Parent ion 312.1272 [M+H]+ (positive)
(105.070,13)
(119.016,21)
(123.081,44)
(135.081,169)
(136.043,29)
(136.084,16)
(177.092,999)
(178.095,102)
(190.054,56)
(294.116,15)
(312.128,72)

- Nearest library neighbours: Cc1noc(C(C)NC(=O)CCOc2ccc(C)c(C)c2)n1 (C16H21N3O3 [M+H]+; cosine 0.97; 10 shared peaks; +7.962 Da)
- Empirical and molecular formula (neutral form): C15H21NO4S
- Fragment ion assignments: 190.054 C7H12NO3S+; 177.092 C11H13O2+; 135.081 C9H11O+; 123.081 C8H11O+
- 2D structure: Cc1cc(C)cc(OCCC(=O)NC2CCS(=O)(=O)C2)c1
- Instrument: Bruker timsTOF Pro 2
- Which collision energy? 20 eV
- Collision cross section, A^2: 182.8
